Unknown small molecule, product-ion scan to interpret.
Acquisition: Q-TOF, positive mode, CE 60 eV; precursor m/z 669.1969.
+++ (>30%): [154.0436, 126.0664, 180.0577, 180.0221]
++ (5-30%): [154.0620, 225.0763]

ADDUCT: [2M+H]+
FORMULA: C14H15ClN6O2
GROUPS: amide, benzene ring, aryl chloride
SMILES: CC(NC(=O)Cn1cnnn1)C(=O)N1CCc2ccc(Cl)cc21
